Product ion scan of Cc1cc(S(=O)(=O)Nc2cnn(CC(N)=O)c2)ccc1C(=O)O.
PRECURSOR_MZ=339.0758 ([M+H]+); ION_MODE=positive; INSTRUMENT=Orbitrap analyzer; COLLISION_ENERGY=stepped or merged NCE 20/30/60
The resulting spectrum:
339.075 -> I=999 [C13H15N4O5S+],
294.054 -> I=551 [C12H12N3O4S+],
257.103 -> I=300,
229.108 -> I=91,
183.011 -> I=252 [C8H7O3S+],
140.016 -> I=466 [C6H6NOS+],
139.061 -> I=439 [C5H7N4O+],
135.044 -> I=267 [C8H7O2+],
112.021 -> I=236,
111.066 -> I=726 [C4H7N4+],
98.006 -> I=101,
95.048 -> I=99,
94.040 -> I=660 [C4H4N3+],
85.039 -> I=191,
83.047 -> I=147 [C3H5N3+],
79.054 -> I=181 [C6H7+],
69.044 -> I=103 [C3H5N2+],
68.037 -> I=152 [C3H4N2+],
67.029 -> I=132 [C3H3N2+],
58.028 -> I=95 [C2H4NO+]
